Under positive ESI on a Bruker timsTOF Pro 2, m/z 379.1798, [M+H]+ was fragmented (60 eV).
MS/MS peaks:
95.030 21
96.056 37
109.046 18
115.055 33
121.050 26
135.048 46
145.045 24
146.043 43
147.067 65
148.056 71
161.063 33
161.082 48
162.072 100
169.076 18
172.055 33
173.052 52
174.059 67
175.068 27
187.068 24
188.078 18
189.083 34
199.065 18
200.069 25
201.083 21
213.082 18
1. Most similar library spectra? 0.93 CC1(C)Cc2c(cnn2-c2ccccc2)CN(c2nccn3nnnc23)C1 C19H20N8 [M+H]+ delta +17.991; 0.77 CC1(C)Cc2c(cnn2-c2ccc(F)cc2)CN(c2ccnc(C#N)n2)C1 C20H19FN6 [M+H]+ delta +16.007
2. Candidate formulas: C19H19FN8 (+2.3 ppm), C17H28ClF5O (-6.2 ppm), C18H26F4N2S (-7.3 ppm); 82 CHNOPSFCl formulas within 10 ppm
3. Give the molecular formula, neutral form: C19H19FN8
4. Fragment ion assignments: 189.083 C11H10FN2+; 175.068 C10H8FN2+; 174.059 C10H7FN2+; 173.052 C10H6FN2+; 172.055 C11H7FN+
5. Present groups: benzene ring, pyrazole, aryl fluoride
6. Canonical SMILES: CC1(C)Cc2c(cnn2-c2ccc(F)cc2)CN(c2nccn3nnnc23)C1
